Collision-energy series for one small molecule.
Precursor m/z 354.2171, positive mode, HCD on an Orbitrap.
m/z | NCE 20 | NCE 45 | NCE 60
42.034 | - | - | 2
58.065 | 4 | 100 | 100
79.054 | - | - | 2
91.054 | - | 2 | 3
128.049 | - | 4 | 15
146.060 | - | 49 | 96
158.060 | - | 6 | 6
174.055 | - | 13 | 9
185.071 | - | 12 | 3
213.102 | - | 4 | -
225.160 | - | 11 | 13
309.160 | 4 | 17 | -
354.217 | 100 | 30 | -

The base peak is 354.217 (C21H28N3O2+) when the collision energy is low and 58.065 (C3H8N+) when it is high.
So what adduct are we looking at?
[M+H]+
Interpreted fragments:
309.160 C19H21N2O2+, 225.160 C12H21N2O2+, 185.071 C11H9N2O+, 146.060 C9H8NO+, 128.049 C9H6N+, 58.065 C3H8N+
MolecularFormula:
C21H27N3O2
Assigned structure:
CN(C)CC1CN(C(=O)c2ccc3ccccc3n2)CC12CCOCC2
